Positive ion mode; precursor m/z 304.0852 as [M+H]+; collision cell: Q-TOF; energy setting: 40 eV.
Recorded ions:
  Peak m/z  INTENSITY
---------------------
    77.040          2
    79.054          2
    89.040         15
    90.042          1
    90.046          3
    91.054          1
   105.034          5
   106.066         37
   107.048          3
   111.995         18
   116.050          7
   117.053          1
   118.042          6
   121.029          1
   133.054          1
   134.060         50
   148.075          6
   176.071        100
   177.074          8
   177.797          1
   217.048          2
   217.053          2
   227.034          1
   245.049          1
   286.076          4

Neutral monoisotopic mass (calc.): 303.0775. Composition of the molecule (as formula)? C15H14ClN3O2. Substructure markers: 105.034 = benzoyl. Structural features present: amide, benzene ring, pyridine, aryl chloride. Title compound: N-(5-chloropyridin-2-yl)-4-(acetamidomethyl)benzamide. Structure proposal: CC(=O)NCc1ccc(C(=O)Nc2ccc(Cl)cn2)cc1.
